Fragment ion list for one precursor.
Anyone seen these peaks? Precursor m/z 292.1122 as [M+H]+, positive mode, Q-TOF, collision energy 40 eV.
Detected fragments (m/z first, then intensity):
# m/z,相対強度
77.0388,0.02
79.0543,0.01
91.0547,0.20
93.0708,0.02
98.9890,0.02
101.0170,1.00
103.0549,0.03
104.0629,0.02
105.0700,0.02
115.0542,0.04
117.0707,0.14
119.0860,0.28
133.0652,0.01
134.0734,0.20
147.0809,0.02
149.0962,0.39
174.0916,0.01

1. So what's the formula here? C14H17N3O2S
2. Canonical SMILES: COc1ccc(C)cc1CCNC(=O)c1snnc1C
3. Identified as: N-[2-(2-methoxy-5-methylphenyl)ethyl]-4-methyl-1,2,3-thiadiazole-5-carboxamide
